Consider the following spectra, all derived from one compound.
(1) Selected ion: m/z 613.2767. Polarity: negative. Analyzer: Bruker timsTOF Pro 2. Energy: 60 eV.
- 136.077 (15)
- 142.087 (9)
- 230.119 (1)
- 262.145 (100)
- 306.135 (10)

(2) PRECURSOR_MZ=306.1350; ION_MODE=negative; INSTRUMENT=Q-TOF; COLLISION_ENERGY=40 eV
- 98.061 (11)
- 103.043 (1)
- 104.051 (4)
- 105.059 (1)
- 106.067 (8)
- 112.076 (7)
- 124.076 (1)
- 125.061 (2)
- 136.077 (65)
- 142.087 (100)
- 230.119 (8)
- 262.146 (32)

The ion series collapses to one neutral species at 307.1420 from 613.2767 as [2M-H]-; 307.1423 from 306.1350 as [M-H]-.
So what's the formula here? C16H21NO5
Note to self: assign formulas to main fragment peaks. from the [2M-H]- precursor, 306.135 C16H20NO5-; 262.145 C15H20NO3-; 142.087 C7H12NO2-; 136.077 C8H10NO-
Canonical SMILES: C1(C)CC(C(=O)Nc2cc(COC)cc(C(=O)O)c2)CCO1
